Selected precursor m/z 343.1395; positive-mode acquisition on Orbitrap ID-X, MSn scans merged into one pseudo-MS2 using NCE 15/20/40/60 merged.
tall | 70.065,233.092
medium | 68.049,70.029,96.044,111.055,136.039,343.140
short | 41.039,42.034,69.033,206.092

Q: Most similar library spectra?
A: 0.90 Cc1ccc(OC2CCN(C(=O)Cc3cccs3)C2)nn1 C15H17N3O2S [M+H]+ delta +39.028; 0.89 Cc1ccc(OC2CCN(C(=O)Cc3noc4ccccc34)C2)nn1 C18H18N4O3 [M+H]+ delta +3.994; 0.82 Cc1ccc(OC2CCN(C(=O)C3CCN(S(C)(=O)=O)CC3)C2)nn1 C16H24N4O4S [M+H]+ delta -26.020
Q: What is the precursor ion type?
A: [M+H]+
Q: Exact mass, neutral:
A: 342.1328
Q: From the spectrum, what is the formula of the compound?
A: C17H18N4O4
Q: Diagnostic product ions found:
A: 70.065 = pyrrolinium (proline/pyrrolidine immonium)
Q: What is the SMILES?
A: n1ccc(OC2CCN(C(=O)Nc3ccc4c(c3)OCO4)C2)nc1C
